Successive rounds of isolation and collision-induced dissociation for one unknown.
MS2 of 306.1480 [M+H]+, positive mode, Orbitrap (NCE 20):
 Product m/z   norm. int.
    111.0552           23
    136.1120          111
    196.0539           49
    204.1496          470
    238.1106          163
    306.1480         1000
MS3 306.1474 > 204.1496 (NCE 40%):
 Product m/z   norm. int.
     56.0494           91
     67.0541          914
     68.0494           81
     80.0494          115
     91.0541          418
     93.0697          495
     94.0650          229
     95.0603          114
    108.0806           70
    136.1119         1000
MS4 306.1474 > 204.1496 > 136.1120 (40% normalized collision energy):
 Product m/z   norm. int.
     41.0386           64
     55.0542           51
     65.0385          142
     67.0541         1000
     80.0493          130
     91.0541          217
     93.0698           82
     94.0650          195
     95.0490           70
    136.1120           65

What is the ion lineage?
C15H21ClN5+ -(C3H3ClN2)-> C12H18N3+ -(C3H4N2)-> C9H14N+
Composition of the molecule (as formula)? C15H20ClN5. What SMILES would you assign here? Clc1cnn(C2CC3CCC(C2)N3CCn2cccn2)c1.
